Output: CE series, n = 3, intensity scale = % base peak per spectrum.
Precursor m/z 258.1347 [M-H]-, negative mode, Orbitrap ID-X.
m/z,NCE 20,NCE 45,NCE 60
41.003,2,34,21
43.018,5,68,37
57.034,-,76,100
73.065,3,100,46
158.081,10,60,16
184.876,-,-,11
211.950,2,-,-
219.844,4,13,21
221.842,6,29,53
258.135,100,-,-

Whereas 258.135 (C12H20NO5-) is the most intense fragment under gentle conditions, 57.034 (C3H5O-) prevails under harsh ones.
Neutral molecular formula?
C12H21NO5
Top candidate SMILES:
O=C(OC(C)(C)C)N1CC(C(=O)O)OC(C)(C)C1
